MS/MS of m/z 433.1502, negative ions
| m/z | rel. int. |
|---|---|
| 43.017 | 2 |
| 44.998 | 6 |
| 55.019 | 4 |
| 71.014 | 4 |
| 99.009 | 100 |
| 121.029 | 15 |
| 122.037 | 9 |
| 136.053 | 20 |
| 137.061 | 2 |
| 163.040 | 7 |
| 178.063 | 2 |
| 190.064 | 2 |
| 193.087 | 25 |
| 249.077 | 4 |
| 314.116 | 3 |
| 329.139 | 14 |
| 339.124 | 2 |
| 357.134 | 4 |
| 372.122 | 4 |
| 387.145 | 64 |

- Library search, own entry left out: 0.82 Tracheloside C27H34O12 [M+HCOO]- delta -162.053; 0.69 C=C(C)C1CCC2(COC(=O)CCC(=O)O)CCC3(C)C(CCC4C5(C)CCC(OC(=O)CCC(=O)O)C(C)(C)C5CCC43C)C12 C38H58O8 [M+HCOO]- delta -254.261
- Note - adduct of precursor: [M+HCOO]-
- Neutral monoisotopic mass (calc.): 388.1522
- Formulas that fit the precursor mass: C21H24O7 (-0.5 ppm), C18H16N10O (+2.9 ppm), C14H21F5N4O3 (-3.6 ppm), C17H32Cl2FO2P (+4.9 ppm); 59 CHNOPSFCl formulas within 5 ppm
- What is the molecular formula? C21H24O7
- Annotate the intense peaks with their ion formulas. 387.145 C21H23O7-; 193.087 C11H13O3-; 99.009 C4H3O3-
- In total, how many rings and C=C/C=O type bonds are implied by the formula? 10
- What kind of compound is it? Lignans, neolignans and related compounds > Furanoid lignans
- Which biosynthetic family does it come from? Shikimates and Phenylpropanoids > Lignans > Dibenzylbutyrolactone lignans
- Moieties: lactone, phenol, alcohol, methoxy, benzene ring
- 2D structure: COc1cc(CC2(O)C(=O)OCC2Cc2ccc(OC)c(OC)c2)ccc1O
- Library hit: Trachelogenin
- Reported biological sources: Ipomoea cairica, Trachelospermum axillare and 3 more
- MS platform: Orbitrap ID-X, MSn scans merged into one pseudo-MS2
- Which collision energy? merged NCE 15/20/40/60
